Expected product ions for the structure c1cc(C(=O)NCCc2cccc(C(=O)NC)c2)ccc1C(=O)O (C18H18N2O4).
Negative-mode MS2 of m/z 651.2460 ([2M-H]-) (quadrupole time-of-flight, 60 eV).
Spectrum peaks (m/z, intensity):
strong (>30%): 148.076 [C9H10NO-]
medium (5-30%): 120.044 [C7H6NO-] 160.076 [C10H10NO-] 281.130 [C17H17N2O2-] 325.121 [C18H17N2O4-]
weak (<5%): 174.057 [C10H8NO2-] 203.081 [C11H11N2O2-]
